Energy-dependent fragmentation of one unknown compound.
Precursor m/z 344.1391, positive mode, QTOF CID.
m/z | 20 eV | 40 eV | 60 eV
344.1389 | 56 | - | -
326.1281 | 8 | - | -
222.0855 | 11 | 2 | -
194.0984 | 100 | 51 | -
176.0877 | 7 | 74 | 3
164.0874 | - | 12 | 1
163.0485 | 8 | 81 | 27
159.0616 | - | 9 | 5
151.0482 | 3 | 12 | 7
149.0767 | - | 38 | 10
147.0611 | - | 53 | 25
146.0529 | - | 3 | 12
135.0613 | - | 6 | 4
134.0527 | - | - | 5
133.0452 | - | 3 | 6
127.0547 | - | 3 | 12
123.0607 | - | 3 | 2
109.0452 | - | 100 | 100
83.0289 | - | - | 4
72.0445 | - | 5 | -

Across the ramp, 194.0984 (C11H13FNO+) is the base peak at the low end and 109.0452 (C7H6F+) at the high end.
Question: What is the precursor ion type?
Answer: [M+H]+
Question: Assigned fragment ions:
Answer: 222.0855 C8H11F3N3O+, 194.0984 C11H13FNO+, 164.0874 C10H11FN+, 151.0482 C5H6F3N2+, 127.0547 C10H7+, 109.0452 C7H6F+
Question: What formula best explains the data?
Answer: C16H17F4N3O
Question: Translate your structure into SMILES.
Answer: C1C(O)CC(c2ccc(F)cc2)N1Cc1nccn1CC(F)(F)F
